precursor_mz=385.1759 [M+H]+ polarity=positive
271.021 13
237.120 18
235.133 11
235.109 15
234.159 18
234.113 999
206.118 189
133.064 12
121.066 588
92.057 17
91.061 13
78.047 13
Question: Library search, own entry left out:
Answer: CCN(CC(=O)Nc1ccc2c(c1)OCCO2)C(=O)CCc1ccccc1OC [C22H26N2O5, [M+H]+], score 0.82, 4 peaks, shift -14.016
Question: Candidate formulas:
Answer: C21H24N2O5 (+0.3 ppm), C10H26ClN10O2P (+5.2 ppm), C21H25ClN4O (-8.0 ppm), C17H28N4O2S2 (+8.5 ppm), C14H24ClF3N6O (+8.9 ppm); 96 CHNOPSFCl formulas within 10 ppm
Question: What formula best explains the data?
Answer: C21H24N2O5
Question: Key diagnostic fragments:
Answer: 121.066 = methoxybenzyl
Question: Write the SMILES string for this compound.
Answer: c1cc(OC)ccc1CC(=O)N(CC)CC(=O)Nc1ccc2c(c1)OCCO2
Question: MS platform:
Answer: Bruker timsTOF Pro 2
Question: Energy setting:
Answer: 20/40/60 eV combined
Question: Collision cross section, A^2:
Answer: 277.8
